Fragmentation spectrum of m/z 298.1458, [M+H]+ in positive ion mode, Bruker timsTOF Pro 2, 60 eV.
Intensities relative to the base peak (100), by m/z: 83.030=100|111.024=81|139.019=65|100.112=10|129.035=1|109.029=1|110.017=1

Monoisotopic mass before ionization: 297.1376
Chemical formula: C15H20FNO4
Can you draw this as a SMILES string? COC(=O)C(CC(C)C)N(C)C(=O)c1ccc(O)c(F)c1
